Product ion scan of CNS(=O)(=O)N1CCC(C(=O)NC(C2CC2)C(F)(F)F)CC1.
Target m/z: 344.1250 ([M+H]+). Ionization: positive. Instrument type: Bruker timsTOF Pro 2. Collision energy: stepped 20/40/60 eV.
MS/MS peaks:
# m/z;RA;annotation
80.0502;4;
82.0657;41;C5H8N+
84.0814;12;C5H10N+
103.0360;3;C5H5F2+
123.0229;4;
146.0274;4;C5H8NO2S+
163.0540;4;C5H11N2O2S+
177.0696;8;C6H13N2O2S+
190.0846;2;C9H11F3N+
205.0645;17;C7H13N2O3S+
233.1263;4;C11H16F3N2+
243.0413;6;C7H10F3N2O2S+
285.0884;8;C10H16F3N2O2S+
313.0835;100;C11H16F3N2O3S+
344.1256;3;C12H21F3N3O3S+
